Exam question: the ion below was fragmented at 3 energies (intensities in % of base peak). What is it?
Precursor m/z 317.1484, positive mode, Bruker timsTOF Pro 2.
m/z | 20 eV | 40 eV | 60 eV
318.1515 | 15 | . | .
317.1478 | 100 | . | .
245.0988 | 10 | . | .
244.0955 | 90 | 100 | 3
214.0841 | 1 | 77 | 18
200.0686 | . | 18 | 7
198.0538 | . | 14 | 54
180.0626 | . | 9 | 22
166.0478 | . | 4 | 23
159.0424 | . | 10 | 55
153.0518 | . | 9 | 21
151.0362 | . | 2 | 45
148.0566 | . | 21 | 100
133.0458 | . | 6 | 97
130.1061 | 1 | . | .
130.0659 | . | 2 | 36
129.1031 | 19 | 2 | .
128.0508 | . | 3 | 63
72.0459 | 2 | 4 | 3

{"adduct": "[M+H]+", "formula": "C15H19F3N2O2", "smiles": "CCNC(=O)CN1CCOC(c2ccccc2C(F)(F)F)C1"}
